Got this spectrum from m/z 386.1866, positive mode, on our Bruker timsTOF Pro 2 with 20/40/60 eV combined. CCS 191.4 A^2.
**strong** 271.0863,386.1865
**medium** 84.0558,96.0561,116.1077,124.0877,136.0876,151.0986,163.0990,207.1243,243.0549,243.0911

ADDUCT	[M+H]+
FORMULA	C16H27N5O4S
FRAGMENTS	271.0863 C10H15N4O3S+, 243.0549 C8H11N4O3S+, 151.0986 C7H11N4+, 136.0876 C7H10N3+, 116.1077 C6H14NO+
SMILES	c1cnn(CC)c1N1CCCC(NS(=O)(=O)N2CC(C)OC(C)C2)C1=O
